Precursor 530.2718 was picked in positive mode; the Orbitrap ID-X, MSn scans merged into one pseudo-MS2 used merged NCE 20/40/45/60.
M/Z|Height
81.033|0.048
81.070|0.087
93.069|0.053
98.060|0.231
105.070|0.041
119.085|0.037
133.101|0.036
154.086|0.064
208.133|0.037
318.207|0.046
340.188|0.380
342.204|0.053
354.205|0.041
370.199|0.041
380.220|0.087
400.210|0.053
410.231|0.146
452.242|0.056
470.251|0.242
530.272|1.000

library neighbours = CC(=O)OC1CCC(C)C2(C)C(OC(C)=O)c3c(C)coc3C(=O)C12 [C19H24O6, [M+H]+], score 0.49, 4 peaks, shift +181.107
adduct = [M+Na]+
formula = C27H41NO8
class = Lipids and lipid-like molecules > Fatty Acyls
smiles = CC(=O)OC(C)C=CC(=O)NC1CC(C)C(CC=C(C)C=CC2OC(C)(O)CC3(CO3)C2O)OC1C
reported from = Burkholderia thailandensis
